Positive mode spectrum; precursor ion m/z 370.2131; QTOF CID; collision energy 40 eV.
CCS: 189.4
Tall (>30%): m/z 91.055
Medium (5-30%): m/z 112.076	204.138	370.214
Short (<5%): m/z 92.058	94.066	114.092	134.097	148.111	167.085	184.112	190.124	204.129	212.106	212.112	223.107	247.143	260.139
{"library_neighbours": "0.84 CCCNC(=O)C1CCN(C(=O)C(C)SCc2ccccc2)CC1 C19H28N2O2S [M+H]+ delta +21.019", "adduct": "[M+H]+", "neutral_mass": "369.2052", "formula": "C21H27N3O3", "fragments": "204.138 C13H18NO+; 112.076 C6H10NO+; 91.055 C7H7+", "rdbe": "10", "smiles": "c1ccccc1CN1CCCOC(CNC(=O)c2onc3c2CCCC3)C1", "name": "N-[(4-benzyl-1,4-oxazepan-2-yl)methyl]-4,5,6,7-tetrahydro-2,1-benzoxazole-3-carboxamide"}
